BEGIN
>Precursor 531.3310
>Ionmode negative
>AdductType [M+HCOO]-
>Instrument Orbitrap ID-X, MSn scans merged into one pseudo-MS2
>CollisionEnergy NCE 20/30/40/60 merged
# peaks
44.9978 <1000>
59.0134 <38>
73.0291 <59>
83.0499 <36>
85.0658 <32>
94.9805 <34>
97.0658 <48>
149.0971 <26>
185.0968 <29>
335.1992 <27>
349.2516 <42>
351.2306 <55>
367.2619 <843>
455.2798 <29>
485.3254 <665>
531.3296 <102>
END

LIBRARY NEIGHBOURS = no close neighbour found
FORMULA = C30H46O5
CLASS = Triterpenoids
SMILES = CC(CC(O)C(O)C(C)(C)O)C1=C2C=CC3C4(C)CCC(=O)C(C)(C)C4CCC3(C)C2(C)CC1=O
NAME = 11-Anhydro-16-oxoalisol A
